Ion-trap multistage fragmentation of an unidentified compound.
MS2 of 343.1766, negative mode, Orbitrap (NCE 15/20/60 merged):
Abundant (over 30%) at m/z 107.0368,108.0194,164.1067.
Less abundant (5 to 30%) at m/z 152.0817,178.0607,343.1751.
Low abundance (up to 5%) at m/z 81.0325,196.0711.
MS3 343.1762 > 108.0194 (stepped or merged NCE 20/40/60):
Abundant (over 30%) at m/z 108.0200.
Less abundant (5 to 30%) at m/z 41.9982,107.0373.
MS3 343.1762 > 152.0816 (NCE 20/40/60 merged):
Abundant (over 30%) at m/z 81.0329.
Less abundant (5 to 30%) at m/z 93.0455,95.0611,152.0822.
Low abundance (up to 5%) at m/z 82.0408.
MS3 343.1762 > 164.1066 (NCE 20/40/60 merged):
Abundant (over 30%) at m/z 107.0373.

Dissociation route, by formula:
C18H23N4O3- -(C14H21NO2)-> C4H2N3O-
C18H23N4O3- -(C10H11O3)-> C8H12N4-
1. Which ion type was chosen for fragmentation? [M-H]-
2. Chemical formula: C18H24N4O3
3. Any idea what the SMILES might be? CCCCOc1ccc(NC(=O)Nc2cnn(C3CCOC3)c2)cc1
